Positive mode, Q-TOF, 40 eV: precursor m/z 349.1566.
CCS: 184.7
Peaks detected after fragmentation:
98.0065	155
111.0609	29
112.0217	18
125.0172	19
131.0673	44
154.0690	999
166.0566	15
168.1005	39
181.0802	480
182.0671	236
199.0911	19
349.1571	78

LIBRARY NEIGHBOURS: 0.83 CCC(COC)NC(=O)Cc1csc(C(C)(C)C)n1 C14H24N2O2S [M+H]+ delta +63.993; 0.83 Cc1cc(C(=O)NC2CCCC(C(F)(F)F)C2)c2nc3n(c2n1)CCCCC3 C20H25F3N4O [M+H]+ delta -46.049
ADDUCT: [M+H]+
NEUTRAL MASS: 348.1483
CANDIDATE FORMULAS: C18H21FN2O4 (+2.3 ppm), C16H23F3N2OS (+2.9 ppm), C13H21F5N2O3 (+6.0 ppm), C11H18F2N8O3 (+6.7 ppm); 69 CHNOPSFCl formulas within 10 ppm
FORMULA: C16H23F3N2OS
SMILES: CC(C)(C)c1nc(CC(=O)NC2CCC(C(F)(F)F)CC2)cs1
